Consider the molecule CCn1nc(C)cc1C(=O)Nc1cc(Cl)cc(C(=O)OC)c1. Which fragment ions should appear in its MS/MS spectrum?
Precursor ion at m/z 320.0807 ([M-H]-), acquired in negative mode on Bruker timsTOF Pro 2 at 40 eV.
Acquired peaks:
mass | Intensity | annotation
---: | ---: | ---:
68.0510 | 3 | 
81.0469 | 100 | C4H5N2-
151.9905 | 10 | C7H3ClNO-
184.0169 | 5 | C8H7ClNO2-
208.0170 | 3 | 
292.0505 | 3 | C13H11ClN3O3-
320.0803 | 4 | C15H15ClN3O3-
